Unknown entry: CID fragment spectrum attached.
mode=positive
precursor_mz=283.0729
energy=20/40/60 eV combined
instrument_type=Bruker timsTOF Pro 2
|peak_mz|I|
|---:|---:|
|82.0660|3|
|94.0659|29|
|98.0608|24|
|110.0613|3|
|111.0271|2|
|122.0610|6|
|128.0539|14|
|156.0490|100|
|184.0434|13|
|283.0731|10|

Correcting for [M+H]+, the parent compound comes out at 283.0729 - 1.0073 = 282.0656 Da.
Filtering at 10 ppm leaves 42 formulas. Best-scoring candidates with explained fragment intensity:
C10H13F3N2O2S +2.3 ppm, 100%
C8H10N8O2S +3.1 ppm, 100%
C12H14N2O4S -6.4 ppm, 100%
C10H13F3N2O2S or C8H10N8O2S? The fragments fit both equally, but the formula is C10H13F3N2O2S (+2.3 ppm, RDBE 4).
Going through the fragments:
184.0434 C8H10NO2S+, loss of C2H4F3N
98.0608 C5H8NO+, loss of C5H6F3NOS
Fragment-to-structure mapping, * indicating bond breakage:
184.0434 *C(=O)C1CSC2(C)CCC(=O)N12
98.0608 *N1C(=O)CCC1(*)C
Answer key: 7a-methyl-5-oxo-N-(2,2,2-trifluoroethyl)-hexahydropyrrolo[2,1-b][1,3]thiazole-3-carboxamide (C10H13F3N2O2S); SMILES C1CC(=O)N2C(C(=O)NCC(F)(F)F)CSC12C
